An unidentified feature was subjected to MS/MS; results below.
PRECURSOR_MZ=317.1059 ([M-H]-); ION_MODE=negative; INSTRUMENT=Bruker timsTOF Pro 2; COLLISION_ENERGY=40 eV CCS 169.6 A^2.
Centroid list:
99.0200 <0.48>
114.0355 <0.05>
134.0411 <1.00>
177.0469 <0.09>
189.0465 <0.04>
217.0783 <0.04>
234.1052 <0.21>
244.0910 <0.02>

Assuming [M-H]-, subtracting the adduct gives 317.1059 + 1.0073 = 318.1132 Da for the neutral.
Q: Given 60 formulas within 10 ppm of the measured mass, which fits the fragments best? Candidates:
C7H17ClF2N8O2 +0.2 ppm, 100%
C15H15FN4O3 +1.1 ppm, 100%
C8H23N4O5PS +1.6 ppm, 97%
C10H16ClFN8O +3.8 ppm, 98%
C9H16FN8O2P +4.4 ppm, 100%
Tie-break: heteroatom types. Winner C15H15FN4O3 (+1.1 ppm, RDBE 10); runner-up C7H17ClF2N8O2 needs more element kinds.
Proposed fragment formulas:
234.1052 C12H13FN3O-, loss of C3HNO2
217.0783 C12H10FN2O-, loss of C3H4N2O2
189.0465 C10H6FN2O-, loss of C5H8N2O2
177.0469 C9H6FN2O-, loss of C6H8N2O2
134.0411 C8H5FN-, loss of C7H9N3O3
99.0200 C3H3N2O2-, loss of C12H11FN2O
Substructures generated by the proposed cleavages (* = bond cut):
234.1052 *N(*)CCCNC(=O)c1cc2c(F)cccc2[nH]1
217.0783 *CCCNC(=O)c1cc2c(F)cccc2[nH]1
189.0465 *CNC(=O)c1cc2c(F)cccc2[nH]1
177.0469 *NC(=O)c1cc2c(F)cccc2[nH]1
Solution: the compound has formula C15H15FN4O3 and SMILES O=C(NCCCN1C(=O)CNC1=O)c1cc2c(F)cccc2[nH]1.
